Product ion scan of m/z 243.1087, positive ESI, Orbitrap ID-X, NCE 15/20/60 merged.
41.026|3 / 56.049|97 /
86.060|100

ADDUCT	[M]+
FORMULA	C9H15N4O4+
FRAGMENTS	86.060 C4H8NO+, 56.049 C3H6N+
NAME	molsidomine
SMILES	CCOC(=O)Nc1c[n+](N2CCOCC2)no1
